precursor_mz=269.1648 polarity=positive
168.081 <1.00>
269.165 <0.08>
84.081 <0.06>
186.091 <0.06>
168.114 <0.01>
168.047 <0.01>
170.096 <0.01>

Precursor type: [M+H]+. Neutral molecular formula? C17H20N2O. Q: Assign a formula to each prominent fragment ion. 186.091 C12H12NO+, 168.081 C12H10N+, 84.081 C5H10N+. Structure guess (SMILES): N1CCC(OC(c2ccccc2)c2ccccn2)CC1. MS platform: Orbitrap ID-X. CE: 20% (normalized).
